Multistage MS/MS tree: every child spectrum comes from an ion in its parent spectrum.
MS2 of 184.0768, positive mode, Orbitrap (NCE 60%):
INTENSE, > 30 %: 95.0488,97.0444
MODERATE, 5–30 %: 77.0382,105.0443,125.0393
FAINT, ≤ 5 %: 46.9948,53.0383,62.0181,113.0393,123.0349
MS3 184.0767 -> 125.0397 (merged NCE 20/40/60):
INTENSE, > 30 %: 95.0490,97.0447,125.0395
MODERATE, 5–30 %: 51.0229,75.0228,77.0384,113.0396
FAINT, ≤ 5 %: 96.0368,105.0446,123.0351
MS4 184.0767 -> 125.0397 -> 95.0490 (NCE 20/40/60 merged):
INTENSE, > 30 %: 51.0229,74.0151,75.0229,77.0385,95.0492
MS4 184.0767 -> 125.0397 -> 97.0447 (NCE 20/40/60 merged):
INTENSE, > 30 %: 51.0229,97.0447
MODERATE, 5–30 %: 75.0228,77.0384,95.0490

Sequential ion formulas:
C9H11FNO2+ -(C2H5NO)-> C7H6FO+ -(CO)-> C6H6F+
ADDUCT: [M+H]+
FORMULA: C9H10FNO2
SMILES: CNC(C(=O)O)c1ccc(F)cc1
